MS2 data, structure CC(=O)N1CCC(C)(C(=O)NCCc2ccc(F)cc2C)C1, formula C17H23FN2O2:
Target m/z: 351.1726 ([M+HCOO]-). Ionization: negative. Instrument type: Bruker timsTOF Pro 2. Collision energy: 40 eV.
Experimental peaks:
30-100% | 263.1566 [C15H20FN2O-], 123.0620 [C8H8F-]
5-30% | 127.0888 [C6H11N2O-], 220.1138 [C13H15FNO-]
CCS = 185.0
